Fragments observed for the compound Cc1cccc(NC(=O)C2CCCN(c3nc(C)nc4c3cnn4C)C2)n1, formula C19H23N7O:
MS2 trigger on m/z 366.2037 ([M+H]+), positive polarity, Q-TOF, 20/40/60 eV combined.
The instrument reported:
- intense: 165.0769; 258.1354; 366.2032
- moderate: 92.0502; 94.0657; 109.0764; 147.0667; 175.0872; 203.1180; 230.1411; 240.1237
- faint: 121.0776; 124.0507; 185.1105; 188.0927; 202.1098
